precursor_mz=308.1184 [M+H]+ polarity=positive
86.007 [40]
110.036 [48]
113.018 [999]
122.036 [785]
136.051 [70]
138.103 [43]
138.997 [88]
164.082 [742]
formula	C13H17N5O2S
precursor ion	C13H18N5O2S+
groups	methoxy, urea, pyrazole, thiazole
smiles	COCc1csc(NC(=O)Nc2cc(C3CC3C)n[nH]2)n1
instrument	Bruker timsTOF Pro 2
collision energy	40 eV
ccs	175.7
